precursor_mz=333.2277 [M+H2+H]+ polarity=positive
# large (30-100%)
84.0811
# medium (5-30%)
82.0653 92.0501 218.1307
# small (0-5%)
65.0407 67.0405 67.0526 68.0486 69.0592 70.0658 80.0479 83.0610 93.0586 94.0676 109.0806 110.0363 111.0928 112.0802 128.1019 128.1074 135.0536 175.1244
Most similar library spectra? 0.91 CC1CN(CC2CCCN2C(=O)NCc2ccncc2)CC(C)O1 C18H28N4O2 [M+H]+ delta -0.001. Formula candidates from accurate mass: C11H23FN10O (+2.2 ppm), C18H26N4O2 (-2.4 ppm), C14H22N10 (+5.7 ppm); 22 CHNOPSFCl formulas within 10 ppm. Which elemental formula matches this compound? C18H26N4O2. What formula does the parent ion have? C18H29N4O2+. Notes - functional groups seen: amide, lactam, tertiary amine, benzene ring, piperazine. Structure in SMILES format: c1ccccc1CCN1CCN(CC(=O)N2CCNC(=O)C2)CC1. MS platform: Bruker timsTOF Pro 2. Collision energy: 60 eV. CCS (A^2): 179.4.
